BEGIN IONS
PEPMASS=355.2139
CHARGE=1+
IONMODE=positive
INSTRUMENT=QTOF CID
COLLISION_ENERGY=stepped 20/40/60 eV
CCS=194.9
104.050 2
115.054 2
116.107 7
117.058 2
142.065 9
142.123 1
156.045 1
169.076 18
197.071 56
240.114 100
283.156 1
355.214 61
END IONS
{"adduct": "[M+H]+", "neutral_mass": "354.2056", "precursor_ion": "C20H27N4O2+", "fragments": "240.114 C14H14N3O+, 197.071 C12H9N2O+, 169.076 C11H9N2+, 116.107 C6H14NO+", "formula": "C20H26N4O2", "rdbe": "10", "groups": "amide; tertiary amine; benzene ring; morpholine; pyrimidine", "smiles": "Cc1nc(-c2ccccc2)ncc1C(=O)NCCN1CCOC(C)(C)C1"}
